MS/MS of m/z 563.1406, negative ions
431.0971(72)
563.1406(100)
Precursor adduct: [M-H]-
Molecular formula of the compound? C26H28O14
Which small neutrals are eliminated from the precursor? C5H8O4 (an anhydropentose) to 431.0971
Compound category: Phenylpropanoids and polyketides > Flavonoids > Flavonoid glycosides
NP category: Shikimates and Phenylpropanoids / Flavonoids
SMILES: OC1C(Oc2cc(O)c3c(=O)c(OC4OCC(O)C(O)C4O)c(-c4ccc(O)cc4)oc3c2)OC(C)C(O)C1O
Compound: Kaenpferol 3-xyloside 7-rhamnoside
Known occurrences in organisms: Vicia faba, Lotus tenuis, Lotus hirsutus, Lotus edulis
MS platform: Orbitrap ID-X
Which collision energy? NCE 20%
